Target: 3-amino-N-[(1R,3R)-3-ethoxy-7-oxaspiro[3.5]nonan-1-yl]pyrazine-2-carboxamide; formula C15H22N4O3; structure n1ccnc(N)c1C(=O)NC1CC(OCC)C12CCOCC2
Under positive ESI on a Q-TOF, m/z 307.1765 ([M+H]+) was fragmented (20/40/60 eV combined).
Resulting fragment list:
tall (over 30%): 93.070 / 94.040 / 122.035 / 123.081 / 139.062 / 151.062 / 261.136 / 307.178
CCS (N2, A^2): 183.6
